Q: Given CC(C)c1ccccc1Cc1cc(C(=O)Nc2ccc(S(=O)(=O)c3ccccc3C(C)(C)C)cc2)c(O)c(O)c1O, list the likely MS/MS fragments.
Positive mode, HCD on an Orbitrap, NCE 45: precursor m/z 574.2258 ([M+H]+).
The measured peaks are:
No.|m/z (Th)|abundance
1|81.0332|2
2|91.0540|9
3|93.0571|5
4|105.0697|38
5|133.1012|15
6|139.0392|4
7|165.0183|7
8|183.0291|100
9|243.0658|7
10|285.1135|8
